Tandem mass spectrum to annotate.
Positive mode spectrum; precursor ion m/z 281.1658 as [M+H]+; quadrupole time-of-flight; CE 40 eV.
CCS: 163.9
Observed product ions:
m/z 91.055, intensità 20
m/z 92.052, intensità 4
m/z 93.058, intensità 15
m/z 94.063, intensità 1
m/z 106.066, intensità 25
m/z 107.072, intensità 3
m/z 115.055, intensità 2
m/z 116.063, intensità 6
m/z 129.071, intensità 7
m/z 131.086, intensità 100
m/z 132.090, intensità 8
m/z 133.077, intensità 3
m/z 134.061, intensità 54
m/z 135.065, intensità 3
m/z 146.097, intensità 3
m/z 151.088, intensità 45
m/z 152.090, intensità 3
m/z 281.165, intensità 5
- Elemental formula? C18H20N2O
- Identified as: 3-(pyridin-3-yl)-N-(1,2,3,4-tetrahydronaphthalen-1-yl)propanamide
- Suggested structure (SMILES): n1cccc(CCC(=O)NC2CCCc3ccccc32)c1
